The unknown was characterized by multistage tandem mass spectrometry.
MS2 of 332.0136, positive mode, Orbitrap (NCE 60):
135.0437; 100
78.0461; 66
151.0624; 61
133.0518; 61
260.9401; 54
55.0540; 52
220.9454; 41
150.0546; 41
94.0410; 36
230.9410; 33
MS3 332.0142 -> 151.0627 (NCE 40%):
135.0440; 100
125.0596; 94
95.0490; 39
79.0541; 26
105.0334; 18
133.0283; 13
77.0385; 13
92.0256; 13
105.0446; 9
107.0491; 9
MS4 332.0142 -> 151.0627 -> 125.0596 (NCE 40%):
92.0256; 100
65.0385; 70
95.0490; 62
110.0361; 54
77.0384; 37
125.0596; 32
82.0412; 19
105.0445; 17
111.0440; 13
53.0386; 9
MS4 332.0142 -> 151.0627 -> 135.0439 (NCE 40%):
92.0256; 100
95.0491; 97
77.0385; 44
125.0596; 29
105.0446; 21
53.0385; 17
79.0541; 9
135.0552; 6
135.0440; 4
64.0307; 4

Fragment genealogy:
C12H15INO2+ -(C4H6I)-> C8H9NO2+ -(CN)-> C7H9O2+
C12H15INO2+ -(C4H6I)-> C8H9NO2+ -(H2N)-> C8H7O2+
ADDUCT: [M+H]+
FORMULA: C12H14INO2
NAME: 2-(2-iodo-3-methoxyphenyl)-4,4-dimethyl-4,5-dihydro-1,3-oxazole
SMILES: COc1cccc(C2=NC(C)(C)CO2)c1I
